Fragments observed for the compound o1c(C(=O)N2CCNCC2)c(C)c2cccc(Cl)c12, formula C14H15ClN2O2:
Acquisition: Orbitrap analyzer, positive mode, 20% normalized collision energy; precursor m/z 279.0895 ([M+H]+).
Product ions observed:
**Intense [above 30% of base peak]** 193.005 [C10H6ClO2+] 236.047 [C12H11ClNO2+] 279.090 [C14H16ClN2O2+]
**Moderate [5-30%]** 85.076 [C4H9N2+] 113.071 [C5H9N2O+]
**Faint [below 5%]** 262.063 [C14H13ClNO2+]
